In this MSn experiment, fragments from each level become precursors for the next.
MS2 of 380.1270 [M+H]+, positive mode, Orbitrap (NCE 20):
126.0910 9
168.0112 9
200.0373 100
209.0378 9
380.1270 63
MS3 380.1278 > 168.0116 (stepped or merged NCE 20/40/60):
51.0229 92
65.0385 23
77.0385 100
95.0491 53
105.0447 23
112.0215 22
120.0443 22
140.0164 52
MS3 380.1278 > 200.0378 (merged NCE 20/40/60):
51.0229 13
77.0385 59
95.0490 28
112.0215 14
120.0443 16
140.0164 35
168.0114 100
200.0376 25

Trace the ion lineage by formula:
C17H22N3O5S+ -(C10H16N2O3)-> C7H6NO2S+
C17H22N3O5S+ -(C9H12N2O2)-> C8H10NO3S+
{"formula": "C17H21N3O5S", "name": "METHYL [3-(1-AZEPANYLCARBONYL)-4,4-DIOXIDO-1H-4,1,2-BENZOTHIADIAZIN-1-YL]ACETATE", "smiles": "COC(=O)CN1N=C(C(=O)N2CCCCCC2)S(=O)(=O)c2ccccc21"}
